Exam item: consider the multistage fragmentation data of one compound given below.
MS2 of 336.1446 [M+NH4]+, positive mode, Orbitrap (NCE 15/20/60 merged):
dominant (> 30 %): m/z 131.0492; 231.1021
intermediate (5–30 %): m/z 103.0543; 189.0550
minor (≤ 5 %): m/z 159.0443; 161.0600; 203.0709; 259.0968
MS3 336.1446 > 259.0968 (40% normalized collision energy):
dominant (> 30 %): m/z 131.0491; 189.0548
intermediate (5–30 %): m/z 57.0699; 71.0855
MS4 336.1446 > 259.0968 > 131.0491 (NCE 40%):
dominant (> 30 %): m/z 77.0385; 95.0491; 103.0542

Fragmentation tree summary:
C17H22NO6+ -(C2H7NO2)-> C15H15O4+ -(C6H8O3)-> C9H7O+
1. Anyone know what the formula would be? C17H18O6
2. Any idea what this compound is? Hainanmurpanin
3. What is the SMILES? COc1ccc2ccc(=O)oc2c1C(OC(C)=O)C(=O)C(C)C
